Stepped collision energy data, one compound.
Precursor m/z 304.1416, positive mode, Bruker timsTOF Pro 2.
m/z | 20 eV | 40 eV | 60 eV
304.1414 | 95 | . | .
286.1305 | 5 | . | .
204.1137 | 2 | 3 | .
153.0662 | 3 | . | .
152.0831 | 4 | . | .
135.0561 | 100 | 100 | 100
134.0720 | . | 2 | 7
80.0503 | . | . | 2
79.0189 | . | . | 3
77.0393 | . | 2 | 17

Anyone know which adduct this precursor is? [M+H]+. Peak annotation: 135.0561 C7H7N2O+. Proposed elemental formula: C14H17N5O3. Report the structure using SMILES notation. O=C(NC1COCC1Oc1cn[nH]c1)c1cc2n(n1)CCC2.
